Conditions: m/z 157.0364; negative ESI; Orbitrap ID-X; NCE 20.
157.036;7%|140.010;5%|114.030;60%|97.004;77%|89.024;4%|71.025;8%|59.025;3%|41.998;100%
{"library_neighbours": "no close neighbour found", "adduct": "[M-H]-", "neutral_mass": "158.0440", "formula": "C4H6N4O3", "fragments": "114.030 C3H4N3O2-, 97.004 C3HN2O2-, 41.998 CNO-", "diagnostic_ions": "41.998 = cyanate", "np_class": "Alkaloids / Pseudoalkaloids", "smiles": "C(N)(=O)NC1NC(=O)NC1=O", "name": "allantoin", "reported_from": "Aristolochia mollissima, Aristolochia kaempferi, among others"}
